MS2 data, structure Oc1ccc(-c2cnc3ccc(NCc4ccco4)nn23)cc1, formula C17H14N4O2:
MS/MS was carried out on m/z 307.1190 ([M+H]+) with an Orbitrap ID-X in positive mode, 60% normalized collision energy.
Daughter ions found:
mz,intensity,formula
227.0925,100,C12H11N4O+
81.0330,49,C5H5O+
199.0737,46,
226.0849,31,
134.0595,14,
225.0770,12,C12H9N4O+
200.0815,10,
53.0382,9,C4H5+
147.0548,5,
212.0816,5,C12H10N3O+
172.0628,5,
106.0646,5,
80.0363,5,
107.0485,4,
197.0706,4,
108.0550,3,
